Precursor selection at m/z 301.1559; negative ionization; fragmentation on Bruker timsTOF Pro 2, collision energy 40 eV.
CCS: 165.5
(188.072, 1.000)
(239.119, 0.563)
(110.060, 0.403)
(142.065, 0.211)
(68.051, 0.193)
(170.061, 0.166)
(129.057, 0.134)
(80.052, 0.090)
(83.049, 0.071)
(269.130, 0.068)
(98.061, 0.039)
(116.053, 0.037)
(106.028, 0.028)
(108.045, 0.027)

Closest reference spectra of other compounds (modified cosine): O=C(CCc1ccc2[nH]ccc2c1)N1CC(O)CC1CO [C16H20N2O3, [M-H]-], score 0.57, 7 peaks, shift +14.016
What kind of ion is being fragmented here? [M-H]-
Formulas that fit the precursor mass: C17H22N2O3 (+0.4 ppm), C11H23N6O2P (+3.9 ppm), C15H27O4P (-5.0 ppm), C17H25ClF2 (+6.3 ppm), C17H22F4 (-8.6 ppm); 22 CHNOPSFCl formulas within 10 ppm
Chemical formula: C17H22N2O3
Annotate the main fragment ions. 239.119 C15H15N2O-; 170.061 C11H8NO-; 142.065 C10H8N-; 110.060 C6H8NO-; 68.051 C4H6N-
RDBE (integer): 8
Proposed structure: COC1CC(CO)N(C(=O)CCc2ccc3[nH]ccc3c2)C1
